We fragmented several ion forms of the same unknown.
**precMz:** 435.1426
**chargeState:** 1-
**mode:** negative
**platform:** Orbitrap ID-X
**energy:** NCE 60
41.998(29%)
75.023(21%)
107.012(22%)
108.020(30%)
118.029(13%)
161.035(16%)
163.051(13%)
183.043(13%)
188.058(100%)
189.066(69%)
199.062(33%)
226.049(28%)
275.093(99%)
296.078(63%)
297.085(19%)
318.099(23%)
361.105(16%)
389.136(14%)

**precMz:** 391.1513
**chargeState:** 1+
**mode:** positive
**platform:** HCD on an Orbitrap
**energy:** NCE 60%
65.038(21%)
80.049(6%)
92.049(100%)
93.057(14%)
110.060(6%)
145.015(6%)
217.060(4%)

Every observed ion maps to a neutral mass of 390.1444 from 435.1426 as [M+HCOO]-, 390.1440 from 391.1513 as [M+H]+.
Neutral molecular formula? C20H18N6O3. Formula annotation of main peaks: from the [M+H]+ precursor, 217.060 C11H9N2O3+; 93.057 C6H7N+; 92.049 C6H6N+; 80.049 C5H6N+. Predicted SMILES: CCn1c(=O)[nH]c2cc(C(=O)Nc3cnn(Cc4cccnc4)c3)ccc2c1=O.
